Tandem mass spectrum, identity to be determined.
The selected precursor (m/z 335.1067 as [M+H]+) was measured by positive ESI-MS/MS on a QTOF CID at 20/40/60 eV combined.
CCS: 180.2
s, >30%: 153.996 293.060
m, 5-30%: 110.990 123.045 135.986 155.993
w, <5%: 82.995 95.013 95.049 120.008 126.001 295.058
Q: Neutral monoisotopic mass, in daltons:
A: 334.0987
Q: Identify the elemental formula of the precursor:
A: C16H19N2O4S+
Q: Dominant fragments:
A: 293.060 C13H13N2O4S+, 153.996 C6H4NO2S+, 135.986 C6H2NOS+, 123.045 C7H7O2+, 110.990 C5H3OS+
Q: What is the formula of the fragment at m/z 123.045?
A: C7H7O2+
Q: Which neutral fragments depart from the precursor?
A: C3H6 (propene) to 293.060
Q: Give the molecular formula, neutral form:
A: C16H18N2O4S
Q: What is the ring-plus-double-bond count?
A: 9
Q: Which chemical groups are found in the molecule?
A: amide; methoxy; benzene ring; thiophene
Q: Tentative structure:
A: COc1ccc(OC(C)C)c(NC(=O)c2cc(C(N)=O)cs2)c1
